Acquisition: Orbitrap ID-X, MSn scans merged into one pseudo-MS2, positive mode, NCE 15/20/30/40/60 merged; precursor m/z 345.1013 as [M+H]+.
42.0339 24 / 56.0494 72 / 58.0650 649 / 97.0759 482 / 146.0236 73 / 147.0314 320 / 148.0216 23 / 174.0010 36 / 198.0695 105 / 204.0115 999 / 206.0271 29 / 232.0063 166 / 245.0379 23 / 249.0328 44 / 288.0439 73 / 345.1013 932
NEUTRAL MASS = 344.0943
CANDIDATE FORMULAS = C15H18ClFN2O4 (+0.3 ppm), C16H16N4O3S (-0.8 ppm), C9H10F6N8 (+2.2 ppm), C13H14F2N4O5 (+2.3 ppm), C11H19F2N2O6P (-2.5 ppm); 46 CHNOPSFCl formulas within 5 ppm
FORMULA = C16H16N4O3S
RDBE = 11
SMILES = n1c(CC(C)NC)noc1-c1cnc(-c2ccc3c(c2)OCO3)s1
